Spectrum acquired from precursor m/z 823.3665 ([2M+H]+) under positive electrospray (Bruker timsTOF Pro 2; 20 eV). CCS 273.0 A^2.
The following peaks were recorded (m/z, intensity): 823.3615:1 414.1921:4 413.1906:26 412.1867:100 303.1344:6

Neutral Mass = 411.1794
Formula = C22H25N3O5
Precursor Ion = C44H51N6O10+
Groups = amide; imide; benzene ring; pyrrolidine
Smiles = Cc1noc(C)c1COC1CCN(C(=O)c2ccc(CN3C(=O)CCC3=O)cc2)C1
